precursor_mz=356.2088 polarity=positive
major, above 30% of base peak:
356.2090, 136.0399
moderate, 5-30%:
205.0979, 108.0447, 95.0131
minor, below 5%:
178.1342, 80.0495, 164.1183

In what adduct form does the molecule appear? [M+H]+
Neutral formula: C19H25N5O2
What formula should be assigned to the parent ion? C19H26N5O2+
2D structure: COc1ccc(C(=O)N2CCN(c3cc(C)nc(C(C)C)n3)CC2)cn1
MS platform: Bruker timsTOF Pro 2
Energy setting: stepped 20/40/60 eV
CCS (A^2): 192.2
